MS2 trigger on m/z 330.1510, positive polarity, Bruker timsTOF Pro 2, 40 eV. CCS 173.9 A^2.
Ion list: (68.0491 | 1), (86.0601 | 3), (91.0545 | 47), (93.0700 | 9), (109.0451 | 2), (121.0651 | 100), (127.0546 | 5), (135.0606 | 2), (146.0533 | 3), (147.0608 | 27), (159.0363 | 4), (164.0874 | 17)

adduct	[M+H]+
formula	C19H20FNO3
name	1-[2-(4-fluorophenyl)-4-hydroxypyrrolidin-1-yl]-2-(2-methoxyphenyl)ethan-1-one
smiles	COc1ccccc1CC(=O)N1CC(O)CC1c1ccc(F)cc1
